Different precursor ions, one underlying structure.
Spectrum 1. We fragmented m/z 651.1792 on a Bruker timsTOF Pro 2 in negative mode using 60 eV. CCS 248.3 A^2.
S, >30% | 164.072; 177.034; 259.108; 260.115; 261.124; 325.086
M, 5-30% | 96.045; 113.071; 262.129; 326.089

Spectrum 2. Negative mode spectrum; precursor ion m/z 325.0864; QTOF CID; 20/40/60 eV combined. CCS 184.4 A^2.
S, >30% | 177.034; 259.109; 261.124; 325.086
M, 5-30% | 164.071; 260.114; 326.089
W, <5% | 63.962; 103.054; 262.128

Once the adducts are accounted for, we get 326.0932 from 651.1792 as [2M-H]-; 326.0937 from 325.0864 as [M-H]-.
FORMULA	C14H18N2O5S
FRAGMENTS	from the [2M-H]- precursor, 177.034 C5H9N2O3S-, 164.072 C9H10NO2-, 113.071 C5H9N2O-, 96.045 C5H6NO-
SMILES	C(C(=O)O)C(NC(=O)CN1CCCS1(=O)=O)c1ccccc1
